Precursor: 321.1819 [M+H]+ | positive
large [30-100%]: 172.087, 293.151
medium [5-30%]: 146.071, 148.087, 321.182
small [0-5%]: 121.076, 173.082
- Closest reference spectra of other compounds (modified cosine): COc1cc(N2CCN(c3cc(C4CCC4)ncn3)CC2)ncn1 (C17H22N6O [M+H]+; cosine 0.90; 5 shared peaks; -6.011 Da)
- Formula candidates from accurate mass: C18H20N6 (-1.0 ppm), C17H24N2O4 (+3.2 ppm), C15H21FN6O (-4.6 ppm); 12 CHNOPSFCl formulas within 5 ppm
- What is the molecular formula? C18H20N6
- Precursor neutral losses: C2H4 (ethylene) to 293.151
- Substructure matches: nitrile, pyridine, piperazine, pyrimidine
- Putative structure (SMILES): N#Cc1cccc(N2CCN(c3cc(C4CCC4)ncn3)CC2)n1
- Instrument: Orbitrap ID-X
- Energy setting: 45% (normalized)
